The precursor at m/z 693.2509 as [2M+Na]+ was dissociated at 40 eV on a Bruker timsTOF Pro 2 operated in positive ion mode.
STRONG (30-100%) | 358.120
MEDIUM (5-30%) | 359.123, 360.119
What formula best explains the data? C16H21N3O3S.
